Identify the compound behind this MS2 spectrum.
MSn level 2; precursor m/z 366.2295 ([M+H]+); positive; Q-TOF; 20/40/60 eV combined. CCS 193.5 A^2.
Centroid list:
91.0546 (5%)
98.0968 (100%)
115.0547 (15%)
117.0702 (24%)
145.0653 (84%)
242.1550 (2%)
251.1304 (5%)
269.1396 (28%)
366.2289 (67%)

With [M+H]+ as the ion type, we get M = 366.2295 - 1.0073 = 365.2222.
Of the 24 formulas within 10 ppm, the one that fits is C21H27N5O (+1.8 ppm, RDBE 11).
Given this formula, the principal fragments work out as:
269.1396 C15H17N4O+, loss of C6H11N
251.1304 C15H15N4+, loss of C6H13NO
145.0653 C10H9O+, loss of C11H19N5
117.0702 C9H9+, loss of C12H19N5O
115.0547 C9H7+, loss of C12H21N5O
98.0968 C6H12N+, loss of C15H16N4O
91.0546 C7H7+, loss of C14H21N5O; benzyl/tropylium
Substructure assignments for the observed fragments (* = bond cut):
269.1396 *N(Cc1nccc(N)n1)C(=O)c1ccc2c(c1)CCC2
145.0653 *C(=O)c1ccc2c(c1)CCC2
117.0702 *c1ccc2c(c1)CCC2
115.0547 *c1ccc2c(c1)CCC2
Everything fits Nc1ccnc(CN(C(=O)c2ccc3c(c2)CCC3)C2CCCNCC2)n1, a C21H27N5O molecule.
